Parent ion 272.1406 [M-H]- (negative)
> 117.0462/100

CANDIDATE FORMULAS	C15H19N3O2 (+0.5 ppm), C8H19N9S (-2.0 ppm), C10H22F3N3S (-2.8 ppm), C14H24ClNO2 (-6.2 ppm), C13H18F3N3 (+9.5 ppm); 13 CHNOPSFCl formulas within 10 ppm
FORMULA	C15H19N3O2
FRAGMENTS	117.0462 C7H5N2-
SMILES	CC1(C)CC(NC(=O)c2cc3cccnc3[nH]2)CCO1
INSTRUMENT	Bruker timsTOF Pro 2
COLLISION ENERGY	40 eV
CCS	181.2
